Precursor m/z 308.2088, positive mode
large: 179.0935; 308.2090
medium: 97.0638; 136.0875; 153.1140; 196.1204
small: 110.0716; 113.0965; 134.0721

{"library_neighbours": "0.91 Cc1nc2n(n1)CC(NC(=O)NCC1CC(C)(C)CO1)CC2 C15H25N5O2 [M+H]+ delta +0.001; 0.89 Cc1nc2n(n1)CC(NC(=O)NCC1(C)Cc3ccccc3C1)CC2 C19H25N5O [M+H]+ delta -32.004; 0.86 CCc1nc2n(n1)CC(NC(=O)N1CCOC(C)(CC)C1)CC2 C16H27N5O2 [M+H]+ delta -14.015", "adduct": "[M+H]+", "formula": "C15H25N5O2", "smiles": "C1(NC(=O)NC2(CCC)CCOC2)CCc2nc(C)nn2C1", "instrument": "Bruker timsTOF Pro 2", "collision_energy": "stepped 20/40/60 eV", "ccs": "175.9"}
